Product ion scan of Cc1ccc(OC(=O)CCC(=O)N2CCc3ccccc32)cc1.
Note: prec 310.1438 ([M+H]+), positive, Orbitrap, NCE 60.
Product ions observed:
55.0178	44	C3H3O+
118.0651	20	C8H8N+
120.0807	38	C8H10N+
132.0808	14	C9H10N+
146.0600	100	C9H8NO+
146.0963	11	C10H12N+
174.0914	43	C11H12NO+
202.0864	22	C12H12NO2+
